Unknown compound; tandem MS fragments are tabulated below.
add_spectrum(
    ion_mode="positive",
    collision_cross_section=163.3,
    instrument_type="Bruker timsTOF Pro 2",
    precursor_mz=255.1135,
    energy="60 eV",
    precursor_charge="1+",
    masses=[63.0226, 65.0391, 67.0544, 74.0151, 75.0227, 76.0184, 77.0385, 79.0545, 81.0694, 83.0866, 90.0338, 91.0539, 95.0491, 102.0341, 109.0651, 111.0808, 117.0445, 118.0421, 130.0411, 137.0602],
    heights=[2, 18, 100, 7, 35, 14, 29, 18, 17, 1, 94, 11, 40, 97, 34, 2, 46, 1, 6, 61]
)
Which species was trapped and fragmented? [M+H]+
Which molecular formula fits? C15H14N2O2
Structure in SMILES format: Cc1oc(C)c(C(=O)Nc2cccc(C#N)c2)c1C
